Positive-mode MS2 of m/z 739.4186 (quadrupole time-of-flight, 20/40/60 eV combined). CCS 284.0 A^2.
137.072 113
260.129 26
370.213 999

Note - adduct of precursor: [2M+H]+. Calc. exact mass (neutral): 369.2052. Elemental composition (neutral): C21H27N3O3. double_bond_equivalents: 10. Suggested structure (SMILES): Cc1nn(C)c(C)c1C(=O)N1CCC(C(CC(=O)O)c2ccccc2)CC1.
